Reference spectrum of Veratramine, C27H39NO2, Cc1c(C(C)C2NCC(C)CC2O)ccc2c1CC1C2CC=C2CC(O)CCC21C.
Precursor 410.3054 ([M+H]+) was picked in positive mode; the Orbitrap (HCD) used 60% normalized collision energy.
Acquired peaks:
mz | 84.0807 | 114.0913 | 131.0855 | 133.1012 | 157.1012 | 159.1168 | 171.1169 | 295.2060
Rel. Int. | 100 | 37 | 18 | 23 | 29 | 16 | 28 | 35
label | C5H10N+ | C6H12NO+ | C10H11+ | C10H13+ | C12H13+ | C12H15+ | C13H15+ | C21H27O+
